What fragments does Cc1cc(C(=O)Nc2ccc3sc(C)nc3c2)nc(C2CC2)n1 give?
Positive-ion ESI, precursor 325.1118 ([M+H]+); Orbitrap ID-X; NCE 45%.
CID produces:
MINOR:
297.117 258.070 241.043 79.021
INTERMEDIATE:
325.113 307.102 68.049
DOMINANT:
191.027 135.091 133.076
